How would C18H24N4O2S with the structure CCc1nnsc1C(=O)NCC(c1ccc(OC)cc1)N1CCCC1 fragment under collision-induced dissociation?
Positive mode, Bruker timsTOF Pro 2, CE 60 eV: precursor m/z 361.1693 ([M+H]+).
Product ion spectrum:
72.081 / 508 [C4H10N+]; 77.039 / 139 [C6H5+]; 84.974 / 562; 85.011 / 138; 91.055 / 167 [C7H7+]; 103.054 / 83 [C8H7+]; 105.058 / 138 [C7H7N+]; 113.006 / 441; 116.050 / 79 [C8H6N+]; 117.057 / 279 [C8H7N+]; 121.065 / 802 [C8H9O+]; 128.059 / 94; 133.053 / 576; 133.066 / 86 [C9H9O+]; 148.076 / 280 [C9H10NO+]; 158.061 / 411 [C10H8NO+]; 171.069 / 177 [C6H11N4S+]; 171.081 / 159 [C12H11O+]; 186.092 / 999 [C12H12NO+]; 218.064 / 95
